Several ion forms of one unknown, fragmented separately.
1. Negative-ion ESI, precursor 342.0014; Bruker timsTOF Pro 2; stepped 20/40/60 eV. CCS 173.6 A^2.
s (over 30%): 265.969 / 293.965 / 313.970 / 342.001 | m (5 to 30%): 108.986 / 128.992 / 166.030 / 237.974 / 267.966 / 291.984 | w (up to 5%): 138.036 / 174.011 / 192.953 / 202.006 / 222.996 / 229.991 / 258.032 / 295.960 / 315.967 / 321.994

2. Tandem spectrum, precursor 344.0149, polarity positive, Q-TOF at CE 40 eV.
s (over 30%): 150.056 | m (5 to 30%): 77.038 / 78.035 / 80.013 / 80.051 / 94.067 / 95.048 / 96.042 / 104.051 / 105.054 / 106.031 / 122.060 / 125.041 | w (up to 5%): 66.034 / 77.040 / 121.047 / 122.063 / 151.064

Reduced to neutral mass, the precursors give 343.0087 from 342.0014 as [M-H]-; 343.0076 from 344.0149 as [M+H]+.
- Empirical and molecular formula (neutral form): C14H11ClFNO4S
- Interpreted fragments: from the [M+H]+ precursor, 122.060 C7H8NO+; 95.048 C6H7O+; 77.038 C6H5+
- Structure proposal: c1cc(S(=O)(=O)Nc2ccc3c(c2)OCCO3)c(F)cc1Cl
